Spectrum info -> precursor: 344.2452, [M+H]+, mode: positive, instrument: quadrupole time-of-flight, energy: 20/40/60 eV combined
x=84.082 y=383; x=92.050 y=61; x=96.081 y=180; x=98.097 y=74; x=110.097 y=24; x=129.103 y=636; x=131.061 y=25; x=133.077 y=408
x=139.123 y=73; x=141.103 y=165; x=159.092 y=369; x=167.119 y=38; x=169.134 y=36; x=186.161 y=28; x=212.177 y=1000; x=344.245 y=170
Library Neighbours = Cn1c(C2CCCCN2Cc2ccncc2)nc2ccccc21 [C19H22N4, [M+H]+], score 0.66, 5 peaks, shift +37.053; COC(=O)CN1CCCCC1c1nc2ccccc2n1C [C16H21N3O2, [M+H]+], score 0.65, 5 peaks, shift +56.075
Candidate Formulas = C11H31ClFN9 (+1.2 ppm), C19H29N5O (+2.1 ppm), C18H34ClN3O (-3.3 ppm), C13H31F2N5O3 (-4.6 ppm), C19H34FNOS (+9.9 ppm); 11 CHNOPSFCl formulas within 10 ppm
Formula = C19H29N5O
Fragments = 212.177 C11H22N3O+; 133.077 C8H9N2+; 129.103 C6H13N2O+
Diagnostic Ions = 84.082 = tetrahydropyridinium (piperidine type)
Groups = amide; secondary amine; tertiary amine; benzene ring; piperidine; imidazole
Smiles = C(C(=O)N(C)C)N1CCC(NC(C)c2nc3ccccc3n2C)CC1
